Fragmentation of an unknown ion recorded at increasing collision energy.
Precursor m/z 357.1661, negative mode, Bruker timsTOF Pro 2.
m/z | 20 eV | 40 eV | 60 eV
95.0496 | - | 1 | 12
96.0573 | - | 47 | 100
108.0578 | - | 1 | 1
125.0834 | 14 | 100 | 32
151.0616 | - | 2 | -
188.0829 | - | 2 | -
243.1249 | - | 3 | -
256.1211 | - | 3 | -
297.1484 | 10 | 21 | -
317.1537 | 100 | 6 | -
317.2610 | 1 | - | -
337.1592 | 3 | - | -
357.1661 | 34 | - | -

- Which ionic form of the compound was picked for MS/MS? [M-H]-
- Label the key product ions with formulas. 317.1537 C15H18FN6O-, 297.1484 C15H17N6O-, 125.0834 C5H9N4-
- So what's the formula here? C15H21F3N6O
- Structure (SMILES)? Cc1nc(CCNC(=O)C(C)c2c(C)nn(CC(F)(F)F)c2C)n[nH]1
